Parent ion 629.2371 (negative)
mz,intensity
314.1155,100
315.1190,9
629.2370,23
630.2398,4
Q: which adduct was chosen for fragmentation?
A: [2M-H]-
Q: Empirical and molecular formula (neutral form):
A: C16H17N3O4
Q: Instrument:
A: Bruker timsTOF Pro 2
Q: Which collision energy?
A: 20 eV
Q: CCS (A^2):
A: 251.8
